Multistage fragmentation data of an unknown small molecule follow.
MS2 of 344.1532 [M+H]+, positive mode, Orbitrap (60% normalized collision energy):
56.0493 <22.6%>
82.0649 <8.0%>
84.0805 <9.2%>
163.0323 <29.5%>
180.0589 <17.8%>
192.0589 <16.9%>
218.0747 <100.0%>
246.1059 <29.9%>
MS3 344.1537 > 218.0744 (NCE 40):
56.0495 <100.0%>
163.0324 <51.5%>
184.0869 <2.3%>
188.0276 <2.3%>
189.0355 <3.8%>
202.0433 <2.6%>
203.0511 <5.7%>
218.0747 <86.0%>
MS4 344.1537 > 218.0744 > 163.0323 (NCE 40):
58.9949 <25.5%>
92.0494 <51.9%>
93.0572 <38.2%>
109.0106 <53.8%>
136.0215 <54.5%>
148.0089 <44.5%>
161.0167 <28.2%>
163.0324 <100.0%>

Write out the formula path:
C17H22N5OS+ -(C6H10N2O)-> C11H12N3S+ -(C3H5N)-> C8H7N2S+
- Empirical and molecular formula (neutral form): C17H21N5OS
- SMILES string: Cc1sc2ncnc(N3CCCCC3c3noc(CC)n3)c2c1C
